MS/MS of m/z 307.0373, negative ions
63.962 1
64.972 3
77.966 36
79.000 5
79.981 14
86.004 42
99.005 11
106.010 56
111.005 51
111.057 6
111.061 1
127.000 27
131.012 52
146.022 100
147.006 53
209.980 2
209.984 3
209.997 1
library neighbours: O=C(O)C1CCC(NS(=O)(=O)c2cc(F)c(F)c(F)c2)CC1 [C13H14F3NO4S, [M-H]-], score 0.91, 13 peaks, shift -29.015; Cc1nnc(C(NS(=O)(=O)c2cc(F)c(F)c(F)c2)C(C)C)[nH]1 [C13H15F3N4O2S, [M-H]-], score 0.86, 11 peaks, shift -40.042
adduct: [M-H]-
formula: C11H11F3N2O3S
rdbe: 6
smiles: CN1CC(NS(=O)(=O)c2cc(F)c(F)c(F)c2)CC1=O
instrument: Bruker timsTOF Pro 2
collision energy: 60 eV
ccs: 160.2
